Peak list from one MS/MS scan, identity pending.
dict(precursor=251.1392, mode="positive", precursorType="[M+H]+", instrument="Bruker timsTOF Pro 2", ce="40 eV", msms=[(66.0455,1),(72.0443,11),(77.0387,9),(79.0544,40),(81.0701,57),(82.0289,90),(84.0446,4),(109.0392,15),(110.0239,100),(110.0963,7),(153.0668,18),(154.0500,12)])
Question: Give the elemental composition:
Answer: C13H18N2O3
Question: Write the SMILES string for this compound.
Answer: Cc1cc(C(=O)N2CCOC3CCCCC32)on1
